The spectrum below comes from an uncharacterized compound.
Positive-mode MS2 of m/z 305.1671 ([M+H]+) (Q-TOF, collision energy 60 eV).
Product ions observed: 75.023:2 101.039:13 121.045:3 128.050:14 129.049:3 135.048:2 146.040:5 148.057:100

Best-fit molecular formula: C17H21FN2O2
Give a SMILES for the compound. CC(C)OC1CC(NC(=O)Cc2c[nH]c3cc(F)ccc23)C1
